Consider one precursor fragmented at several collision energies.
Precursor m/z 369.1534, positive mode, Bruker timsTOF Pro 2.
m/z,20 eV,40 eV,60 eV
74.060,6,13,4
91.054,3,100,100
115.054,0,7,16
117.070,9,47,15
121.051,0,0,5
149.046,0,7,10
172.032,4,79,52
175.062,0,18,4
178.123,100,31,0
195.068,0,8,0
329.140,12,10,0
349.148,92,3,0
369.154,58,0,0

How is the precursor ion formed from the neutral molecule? [M+H]+
Molecular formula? C17H19F3N4O2
2D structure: FC(F)(F)c1nn(C)cc1NC(=O)N1CCOC(Cc2ccccc2)C1
State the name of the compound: 2-benzyl-N-[1-methyl-3-(trifluoromethyl)-1H-pyrazol-4-yl]morpholine-4-carboxamide
